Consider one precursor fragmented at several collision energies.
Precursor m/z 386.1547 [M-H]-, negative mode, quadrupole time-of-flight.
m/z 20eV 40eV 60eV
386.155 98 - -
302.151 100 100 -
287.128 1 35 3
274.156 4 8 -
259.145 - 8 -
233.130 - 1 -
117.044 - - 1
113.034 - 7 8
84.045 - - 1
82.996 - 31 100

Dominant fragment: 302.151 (C16H20N3O3-) at low energy, 82.996 (C4H3S-) at high energy.
Determine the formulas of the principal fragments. 302.151 C16H20N3O3-; 287.128 C15H17N3O3-; 82.996 C4H3S-
Formula: C20H25N3O3S
Enter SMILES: COc1ccccc1N1CCC(NC(=O)C(C)NC(=O)c2cccs2)CC1
